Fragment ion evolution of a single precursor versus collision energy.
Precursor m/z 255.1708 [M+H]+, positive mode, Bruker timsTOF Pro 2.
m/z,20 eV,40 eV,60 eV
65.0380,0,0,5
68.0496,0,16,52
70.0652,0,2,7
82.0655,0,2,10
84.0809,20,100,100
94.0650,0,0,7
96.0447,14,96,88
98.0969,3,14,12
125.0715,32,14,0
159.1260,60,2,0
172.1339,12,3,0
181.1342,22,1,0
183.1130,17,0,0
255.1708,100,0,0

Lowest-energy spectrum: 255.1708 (C13H23N2O3+) on top. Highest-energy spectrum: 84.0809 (C5H10N+) on top.
fragments	183.1130 C9H15N2O2+, 181.1342 C10H17N2O+, 172.1339 C9H18NO2+, 159.1260 C8H17NO2+, 125.0715 C6H9N2O+, 98.0969 C6H12N+, 96.0447 C5H6NO+, 84.0809 C5H10N+
formula	C13H22N2O3
smiles	COCC1CN(Cc2cc(C)no2)CC(C)(C)O1
